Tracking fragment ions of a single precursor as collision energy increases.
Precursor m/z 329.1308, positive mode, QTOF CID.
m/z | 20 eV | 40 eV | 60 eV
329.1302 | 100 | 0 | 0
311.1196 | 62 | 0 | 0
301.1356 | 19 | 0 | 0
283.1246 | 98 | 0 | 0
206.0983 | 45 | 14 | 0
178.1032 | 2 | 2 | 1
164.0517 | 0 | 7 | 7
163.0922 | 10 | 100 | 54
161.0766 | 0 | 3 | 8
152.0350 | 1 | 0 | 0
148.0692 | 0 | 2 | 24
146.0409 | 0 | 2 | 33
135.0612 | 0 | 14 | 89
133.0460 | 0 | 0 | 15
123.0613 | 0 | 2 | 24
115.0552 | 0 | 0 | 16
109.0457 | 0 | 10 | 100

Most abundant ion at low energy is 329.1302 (C18H18FN2O3+); at high energy it is 109.0457 (C7H6F+).
Q: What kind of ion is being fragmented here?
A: [M+H]+
Q: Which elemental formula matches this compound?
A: C18H17FN2O3
Q: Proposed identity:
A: 5-[4-(4-fluorophenyl)-2-methylpyrrolidine-1-carbonyl]pyridine-2-carboxylic acid
Q: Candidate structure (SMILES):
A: CC1CC(c2ccc(F)cc2)CN1C(=O)c1ccc(C(=O)O)nc1
